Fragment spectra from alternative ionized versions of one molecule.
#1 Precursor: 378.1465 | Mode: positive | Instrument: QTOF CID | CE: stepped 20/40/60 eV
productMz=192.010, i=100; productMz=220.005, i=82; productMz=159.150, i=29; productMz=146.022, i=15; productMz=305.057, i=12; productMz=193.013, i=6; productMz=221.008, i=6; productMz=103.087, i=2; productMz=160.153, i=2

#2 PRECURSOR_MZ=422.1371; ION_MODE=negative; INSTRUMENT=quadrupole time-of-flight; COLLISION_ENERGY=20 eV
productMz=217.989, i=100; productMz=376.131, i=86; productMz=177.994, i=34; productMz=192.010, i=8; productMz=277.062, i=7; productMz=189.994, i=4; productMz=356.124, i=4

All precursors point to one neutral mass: 377.1392 from 378.1465 as [M+H]+; 377.1389 from 422.1371 as [M+HCOO]-.
State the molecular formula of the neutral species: C16H22F3N3O2S. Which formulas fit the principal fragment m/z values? from the [M+H]+ precursor, 305.057 C12H12F3N2O2S+; 220.005 C8H5F3NOS+; 192.010 C7H5F3NS+; 159.150 C8H19N2O+; 146.022 C6H3F3N+. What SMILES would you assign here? CCN(CC(=O)NC(C)(C)C)C(=O)CSc1ccc(C(F)(F)F)cn1.
